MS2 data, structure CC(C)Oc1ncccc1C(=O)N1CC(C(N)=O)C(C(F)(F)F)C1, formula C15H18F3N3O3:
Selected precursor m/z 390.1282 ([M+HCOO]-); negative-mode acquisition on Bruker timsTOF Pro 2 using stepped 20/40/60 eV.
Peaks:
92.013=0.120 [C5H2NO-] 112.020=0.078 [C5H3FNO-] 137.035=0.123 [C6H5N2O2-]
179.083=0.437 [C9H11N2O2-] 196.051=0.066 [C11H6N3O-] 284.104=1.000 [C15H14N3O3-]
304.110=0.556 [C15H15FN3O3-] 324.117=0.561 [C15H16F2N3O3-]
CCS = 192.9
